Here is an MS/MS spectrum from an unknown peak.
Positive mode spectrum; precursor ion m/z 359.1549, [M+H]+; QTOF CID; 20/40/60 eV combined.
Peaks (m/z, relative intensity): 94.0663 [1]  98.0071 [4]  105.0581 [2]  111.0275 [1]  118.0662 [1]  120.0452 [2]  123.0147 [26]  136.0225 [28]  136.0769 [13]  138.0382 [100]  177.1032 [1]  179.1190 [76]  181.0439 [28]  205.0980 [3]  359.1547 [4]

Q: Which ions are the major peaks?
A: 205.0980 C11H13N2O2+; 181.0439 C8H9N2OS+; 179.1190 C10H15N2O+; 138.0382 C7H8NS+; 136.0769 C8H10NO+; 136.0225 C7H6NS+; 123.0147 C6H5NS+; 98.0071 C4H4NS+
Q: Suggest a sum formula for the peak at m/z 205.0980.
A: C11H13N2O2+
Q: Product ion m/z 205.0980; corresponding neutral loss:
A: C7H10N2S
Q: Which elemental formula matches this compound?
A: C18H22N4O2S
Q: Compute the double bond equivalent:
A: 10
Q: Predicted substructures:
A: phenol; aniline nitrogen; urea; benzene ring; piperazine; thiazole
Q: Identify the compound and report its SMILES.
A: O=C(NC(c1nccs1)C1CC1)N1CCN(c2ccccc2O)CC1
Q: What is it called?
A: N-[cyclopropyl(1,3-thiazol-2-yl)methyl]-4-(2-hydroxyphenyl)piperazine-1-carboxamide
